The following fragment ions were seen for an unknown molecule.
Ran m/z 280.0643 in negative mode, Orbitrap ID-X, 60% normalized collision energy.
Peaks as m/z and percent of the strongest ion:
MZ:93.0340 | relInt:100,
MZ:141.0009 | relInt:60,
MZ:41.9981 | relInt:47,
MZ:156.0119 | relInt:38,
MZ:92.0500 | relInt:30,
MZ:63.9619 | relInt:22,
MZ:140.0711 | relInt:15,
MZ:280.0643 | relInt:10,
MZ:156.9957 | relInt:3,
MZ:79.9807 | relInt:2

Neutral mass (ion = [M-H]-): 280.0643 + 1.0073 = 281.0716 Da.
5 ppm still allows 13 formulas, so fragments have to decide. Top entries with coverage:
C8H16ClN5O2S +0.9 ppm, 99%
C14H8FN5O +1.0 ppm, 68%
C7H16N5O3PS +1.5 ppm, 100%
C13H15NO4S -2.1 ppm, 100%
C12H13FN3O2P -4.9 ppm, 73%
Tied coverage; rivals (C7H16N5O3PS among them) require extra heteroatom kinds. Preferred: C13H15NO4S, -2.1 ppm, RDBE 7.
Proposed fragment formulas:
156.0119 C6H6NO2S-, loss of C7H8O2
141.0009 C6H5O2S-, loss of C7H9NO2
140.0711 C7H10NO2-, loss of C6H4O2S
93.0340 C6H5O-, loss of C7H9NO3S
92.0500 C6H6N-, loss of C7H8O4S
63.9619 O2S-, loss of C13H14NO2
41.9981 CNO-, loss of C12H14O3S; cyanate
Bond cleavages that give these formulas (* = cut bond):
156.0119 *NS(=O)(=O)c1ccccc1
141.0009 *S(=O)(=O)c1ccccc1
140.0711 *NC(=O)C1CC2CCC1O2
Best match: O=C(NS(=O)(=O)c1ccccc1)C1CC2CCC1O2 [C13H15NO4S]
Stereochemistry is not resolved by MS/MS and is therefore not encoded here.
